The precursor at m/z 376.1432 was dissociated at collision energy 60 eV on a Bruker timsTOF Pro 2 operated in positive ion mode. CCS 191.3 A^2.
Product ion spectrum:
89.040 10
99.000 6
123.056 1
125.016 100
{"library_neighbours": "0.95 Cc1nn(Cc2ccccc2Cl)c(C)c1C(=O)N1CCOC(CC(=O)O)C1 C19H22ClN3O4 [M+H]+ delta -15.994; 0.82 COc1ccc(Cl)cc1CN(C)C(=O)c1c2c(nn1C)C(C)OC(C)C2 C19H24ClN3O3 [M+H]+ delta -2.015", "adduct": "[M+H]+", "neutral_mass": "375.1350", "candidate_formulas": "C17H21N5O3S (-1.6 ppm), C19H22ClN3O3 (+2.5 ppm), C17H18FN5O4 (+4.4 ppm), C12H25NO12 (-4.7 ppm), C11H27FN5O2PS2 (+8.4 ppm); 98 CHNOPSFCl formulas within 10 ppm", "formula": "C19H22ClN3O3", "fragments": "125.016 C7H6Cl+, 89.040 C7H5+", "groups": "carboxylic acid, amide, benzene ring, piperidine, pyrazole, aryl chloride", "smiles": "c1(C)nn(Cc2ccccc2Cl)c(C)c1C(=O)N1CCC(C(=O)O)CC1"}
